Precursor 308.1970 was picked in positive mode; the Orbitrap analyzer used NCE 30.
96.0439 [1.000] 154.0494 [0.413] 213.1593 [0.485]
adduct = [M+H]+
neutral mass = 307.1896
candidate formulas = C16H25N3O3 (+0.4 ppm), C9H25N9OS (-1.8 ppm), C11H26ClN7O (+3.2 ppm), C13H26FN3O4 (-3.3 ppm), C10H26N7O2P (+3.8 ppm); 7 CHNOPSFCl formulas within 5 ppm
formula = C16H25N3O3
fragments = 213.1593 C11H21N2O2+, 154.0494 C7H8NO3+, 96.0439 C5H6NO+
rdbe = 6
groups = amide, tertiary amine, piperidine, pyrrolidine
smiles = Cc1cnc(COCC(=O)N2CCC3(CCCN3C)CC2)o1
